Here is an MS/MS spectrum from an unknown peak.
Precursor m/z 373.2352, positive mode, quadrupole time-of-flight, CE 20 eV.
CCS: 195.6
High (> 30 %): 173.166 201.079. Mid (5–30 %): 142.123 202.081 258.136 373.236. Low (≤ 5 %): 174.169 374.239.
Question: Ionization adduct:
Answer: [M+H]+
Question: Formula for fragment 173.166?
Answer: C9H21N2O+
Question: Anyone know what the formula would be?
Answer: C19H28N6O2
Question: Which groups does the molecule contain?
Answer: tertiary amine; urea; pyridine; morpholine; pyrazole
Question: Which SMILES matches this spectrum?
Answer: Cc1ccnc(-n2nccc2NC(=O)N(C)CCN2CC(C)OC(C)C2)c1
